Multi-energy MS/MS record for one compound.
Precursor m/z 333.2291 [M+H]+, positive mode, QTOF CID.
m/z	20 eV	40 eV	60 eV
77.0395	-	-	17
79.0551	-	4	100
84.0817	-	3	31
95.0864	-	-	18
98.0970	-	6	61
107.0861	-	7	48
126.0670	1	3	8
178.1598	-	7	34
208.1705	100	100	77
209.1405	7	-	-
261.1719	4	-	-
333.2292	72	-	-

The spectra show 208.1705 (C13H22NO+) as the strongest signal at low energy, with 79.0551 (C6H7+) taking its place at high energy.
FORMULA	C18H28N4O2
SMILES	CC1(C)CN(Cc2nnc3n2CCOC3)CC2(CC3CCC2C3)O1
